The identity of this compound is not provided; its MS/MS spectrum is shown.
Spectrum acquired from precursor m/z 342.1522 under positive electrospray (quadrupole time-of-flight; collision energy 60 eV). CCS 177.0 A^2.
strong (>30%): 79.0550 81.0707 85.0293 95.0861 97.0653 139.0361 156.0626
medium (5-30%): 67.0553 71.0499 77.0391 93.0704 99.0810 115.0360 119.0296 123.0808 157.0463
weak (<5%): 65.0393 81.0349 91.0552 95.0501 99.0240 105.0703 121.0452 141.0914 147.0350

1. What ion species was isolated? [M+H]+
2. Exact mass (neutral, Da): 341.1439
3. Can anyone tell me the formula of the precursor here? C17H22F2NO4+
4. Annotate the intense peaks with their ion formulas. 139.0361 C8H5F2+, 97.0653 C6H9O+, 95.0861 C7H11+, 85.0293 C4H5O2+, 81.0707 C6H9+
5. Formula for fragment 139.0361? C8H5F2+
6. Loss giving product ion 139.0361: C9H17NO4
7. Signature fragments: 77.0391 = phenyl
8. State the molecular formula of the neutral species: C17H21F2NO4
9. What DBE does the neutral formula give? 7
10. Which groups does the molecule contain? carboxylic acid, amide, benzene ring, aryl fluoride
11. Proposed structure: CC(NC(=O)CCC1CCCCO1)(C(=O)O)c1cc(F)ccc1F
